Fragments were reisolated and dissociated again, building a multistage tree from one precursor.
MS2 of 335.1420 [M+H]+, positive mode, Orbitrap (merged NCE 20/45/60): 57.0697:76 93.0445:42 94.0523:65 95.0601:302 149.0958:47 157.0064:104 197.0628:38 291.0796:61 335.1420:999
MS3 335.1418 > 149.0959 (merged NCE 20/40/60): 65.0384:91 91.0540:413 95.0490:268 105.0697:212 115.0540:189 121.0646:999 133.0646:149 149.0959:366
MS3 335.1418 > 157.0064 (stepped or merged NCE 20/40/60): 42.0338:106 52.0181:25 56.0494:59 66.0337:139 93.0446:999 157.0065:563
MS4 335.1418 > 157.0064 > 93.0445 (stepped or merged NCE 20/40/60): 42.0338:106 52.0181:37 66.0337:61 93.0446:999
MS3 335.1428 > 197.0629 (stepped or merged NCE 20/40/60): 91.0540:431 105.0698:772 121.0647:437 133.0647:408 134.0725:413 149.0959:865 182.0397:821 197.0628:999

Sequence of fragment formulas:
C17H23N2O3S+ -(C7H10N2O2S)-> C10H13O+
C17H23N2O3S+ -(C12H18O)-> C5H5N2O2S+ -(O2S)-> C5H5N2+
C17H23N2O3S+ -(C7H10N2O)-> C10H13O2S+
- What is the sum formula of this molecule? C17H22N2O3S
- Elucidated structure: CCOc1ccc(C(C)(C)C)cc1S(=O)(=O)Nc1ccncc1
